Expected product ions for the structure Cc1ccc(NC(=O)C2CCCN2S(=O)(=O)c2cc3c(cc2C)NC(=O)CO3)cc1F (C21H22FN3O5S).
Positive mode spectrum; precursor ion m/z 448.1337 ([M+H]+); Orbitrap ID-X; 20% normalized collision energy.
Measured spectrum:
Product m/z      Height
-----------------------
    70.0646       0.350
   226.0168       0.166
   295.0747       1.000
   315.0426       0.052
